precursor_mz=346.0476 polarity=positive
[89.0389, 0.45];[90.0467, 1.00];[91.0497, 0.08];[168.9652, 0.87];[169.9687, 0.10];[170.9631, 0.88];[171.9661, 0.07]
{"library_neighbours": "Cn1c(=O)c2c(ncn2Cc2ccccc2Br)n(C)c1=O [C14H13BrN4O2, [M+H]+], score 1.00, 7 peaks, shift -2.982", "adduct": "[M+H]+", "formula": "C14H20BrNO2S", "fragments": "168.9652 C7H6Br+, 90.0467 C7H6+, 89.0389 C7H5+", "smiles": "c1(CN(CCC)C2CCS(=O)(=O)C2)ccccc1Br", "instrument": "Bruker timsTOF Pro 2", "collision_energy": "60 eV", "ccs": "164.4"}
